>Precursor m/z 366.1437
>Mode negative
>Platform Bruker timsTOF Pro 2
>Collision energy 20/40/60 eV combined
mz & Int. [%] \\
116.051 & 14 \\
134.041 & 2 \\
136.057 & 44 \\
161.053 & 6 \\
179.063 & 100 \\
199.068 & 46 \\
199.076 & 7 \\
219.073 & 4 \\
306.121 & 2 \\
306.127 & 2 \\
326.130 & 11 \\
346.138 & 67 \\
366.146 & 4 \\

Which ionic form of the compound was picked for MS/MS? [M-H]-
Elemental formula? C18H20F3N3O2
Groups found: amide; benzene ring; trifluoromethyl
Please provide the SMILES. CC(=O)Nc1ccc(CNC(=O)c2cc(C)n(CC(F)(F)F)c2C)cc1
